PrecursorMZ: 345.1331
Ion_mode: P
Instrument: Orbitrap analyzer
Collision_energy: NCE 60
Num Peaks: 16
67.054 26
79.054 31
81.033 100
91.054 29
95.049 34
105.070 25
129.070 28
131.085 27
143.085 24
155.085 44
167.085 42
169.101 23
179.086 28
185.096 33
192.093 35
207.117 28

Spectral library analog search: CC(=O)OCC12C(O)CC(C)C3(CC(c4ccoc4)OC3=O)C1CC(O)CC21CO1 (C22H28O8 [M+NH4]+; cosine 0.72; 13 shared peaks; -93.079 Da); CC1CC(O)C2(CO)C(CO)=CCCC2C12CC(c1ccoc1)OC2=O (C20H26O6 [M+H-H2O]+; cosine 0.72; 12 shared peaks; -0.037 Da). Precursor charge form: [M+H]+. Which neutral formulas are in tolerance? C19H20O6 (-0.5 ppm), C17H20ClF3N2 (-2.6 ppm), C14H20F4O5 (+3.3 ppm), C20H16N4O2 (-4.4 ppm); 39 CHNOPSFCl formulas within 5 ppm. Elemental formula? C19H20O6. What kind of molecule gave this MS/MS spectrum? Organoheterocyclic compounds > Lactones > Gamma butyrolactones. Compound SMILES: CC1C(O)C2OC(=O)C3=C2C(CCC3)C12CC(c1ccoc1)OC2=O. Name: Teucrin A. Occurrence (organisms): Teucrium chamaedrys, Teucrium divaricatum, among others.
